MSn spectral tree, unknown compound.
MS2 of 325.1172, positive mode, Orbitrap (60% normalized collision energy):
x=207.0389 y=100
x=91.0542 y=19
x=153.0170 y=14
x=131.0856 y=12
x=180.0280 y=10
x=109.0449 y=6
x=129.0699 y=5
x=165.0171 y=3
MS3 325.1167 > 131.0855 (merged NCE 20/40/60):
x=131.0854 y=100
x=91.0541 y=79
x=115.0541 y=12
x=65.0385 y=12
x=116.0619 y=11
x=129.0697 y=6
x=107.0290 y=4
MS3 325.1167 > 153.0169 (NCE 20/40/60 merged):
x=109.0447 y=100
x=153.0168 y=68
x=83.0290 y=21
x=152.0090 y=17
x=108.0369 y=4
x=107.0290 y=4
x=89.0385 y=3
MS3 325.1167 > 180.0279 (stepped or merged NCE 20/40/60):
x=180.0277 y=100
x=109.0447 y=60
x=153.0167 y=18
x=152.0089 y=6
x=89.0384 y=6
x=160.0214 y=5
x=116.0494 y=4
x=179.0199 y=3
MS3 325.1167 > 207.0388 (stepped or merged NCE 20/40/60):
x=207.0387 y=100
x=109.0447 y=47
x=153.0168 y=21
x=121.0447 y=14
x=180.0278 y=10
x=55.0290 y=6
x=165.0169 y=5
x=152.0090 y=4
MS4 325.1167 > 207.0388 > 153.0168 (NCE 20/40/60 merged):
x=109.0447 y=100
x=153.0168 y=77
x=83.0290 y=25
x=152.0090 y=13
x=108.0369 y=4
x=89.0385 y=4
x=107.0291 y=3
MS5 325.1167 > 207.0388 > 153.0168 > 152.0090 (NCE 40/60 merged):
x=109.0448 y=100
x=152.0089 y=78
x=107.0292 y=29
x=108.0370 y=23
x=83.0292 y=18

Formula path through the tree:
C19H18FN2S+ -(C9H7FN2S)-> C10H11+
C19H18FN2S+ -(C10H11N)-> C9H7FNS+
C19H18FN2S+ -(C9H10)-> C10H8FN2S+ -(C2H2N2)-> C8H6FS+ -(H)-> C8H5FS+
{"adduct": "[M+H]+", "formula": "C19H17FN2S", "smiles": "c1sc(N2CCC(c3ccccc3)C2)nc1-c1ccc(F)cc1"}
